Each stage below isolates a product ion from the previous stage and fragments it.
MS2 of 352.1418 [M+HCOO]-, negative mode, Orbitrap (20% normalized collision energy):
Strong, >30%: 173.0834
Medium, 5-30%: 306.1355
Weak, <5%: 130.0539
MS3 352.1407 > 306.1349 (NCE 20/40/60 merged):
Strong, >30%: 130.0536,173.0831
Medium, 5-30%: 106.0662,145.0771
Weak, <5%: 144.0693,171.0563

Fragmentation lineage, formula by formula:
C18H18N5O3- -(CH2O2)-> C17H16N5O-
Suggest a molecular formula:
C17H17N5O
Structural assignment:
Cc1cn(-c2ccc(NC(=O)Nc3ccccc3C)cc2)nn1
Putative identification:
DDX3-IN-1
